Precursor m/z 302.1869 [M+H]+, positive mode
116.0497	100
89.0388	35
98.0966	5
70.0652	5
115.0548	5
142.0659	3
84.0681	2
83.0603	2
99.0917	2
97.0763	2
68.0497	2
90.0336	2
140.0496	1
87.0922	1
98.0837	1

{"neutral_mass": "301.1790", "candidate_formulas": "C8H25FN7O2P (+1.6 ppm), C17H23N3O2 (+2.0 ppm), C15H28NO3P (-3.5 ppm), C11H25F2N3O4 (-5.6 ppm), C12H23F4N3O (+6.3 ppm); 14 CHNOPSFCl formulas within 10 ppm", "formula": "C17H23N3O2", "fragments": "116.0497 C8H6N+; 98.0966 C6H12N+; 89.0388 C7H5+; 70.0652 C4H8N+", "smiles": "CCC(O)CN1CCN(C(=O)Cc2ccc(C#N)cc2)CC1", "instrument": "Bruker timsTOF Pro 2", "collision_energy": "60 eV", "ccs": "177.1"}
